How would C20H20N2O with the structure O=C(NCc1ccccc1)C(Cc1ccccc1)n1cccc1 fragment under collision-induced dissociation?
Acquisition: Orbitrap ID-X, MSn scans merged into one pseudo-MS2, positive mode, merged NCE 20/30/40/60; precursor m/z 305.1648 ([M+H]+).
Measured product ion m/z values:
M/Z       RA        assignment
65.0384   349       C5H5+
91.0540   1000      C7H7+
105.0697  59        C8H9+
128.0619  40
139.0541  41
153.0697  40        C12H9+
167.0729  266
168.0807  429       C12H10N+
169.0886  45        C12H11N+
170.0964  287       C12H12N+
260.1434  565
305.1649  219       C20H21N2O+
